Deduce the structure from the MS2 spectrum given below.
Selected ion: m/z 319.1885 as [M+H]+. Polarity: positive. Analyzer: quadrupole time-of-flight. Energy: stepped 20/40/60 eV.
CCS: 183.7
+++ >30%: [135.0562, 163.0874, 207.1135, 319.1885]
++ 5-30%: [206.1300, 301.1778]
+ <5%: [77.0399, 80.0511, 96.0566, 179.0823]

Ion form [M+H]+; neutral M computed as 319.1885 - 1.0073 = 318.1812.
Mass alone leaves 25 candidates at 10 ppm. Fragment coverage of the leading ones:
C10H25F3N6S -0.4 ppm, 43%
C12H23FN6O3 -1.1 ppm, 100%
C15H22N6O2 +2.5 ppm, 100%
C10H23ClN10 +5.2 ppm, 93%
C16H31O2PS +9.4 ppm, 52%
Fragment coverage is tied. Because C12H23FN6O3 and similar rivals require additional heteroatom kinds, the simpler C15H22N6O2 is chosen (+2.5 ppm; RDBE 8).
So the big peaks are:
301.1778 C15H21N6O+, loss of water (H2O)
207.1135 C11H15N2O2+, loss of C4H8N4
206.1300 C11H16N3O+, loss of C4H7N3O
163.0874 C9H11N2O+, loss of C6H12N4O
135.0562 C7H7N2O+, loss of C8H16N4O
These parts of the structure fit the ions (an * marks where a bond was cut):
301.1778 *C(C)Cc1c(C(=O)NCc2nc(C)n[nH]2)nn(CC)c1C(*)C
207.1135 *C(=O)c1nn(CC)c2c1CC(C)OC2C
With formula C15H22N6O2, the structure that explains the spectrum is C(NC(=O)c1nn(CC)c2c1CC(C)OC2C)c1nc(C)n[nH]1.
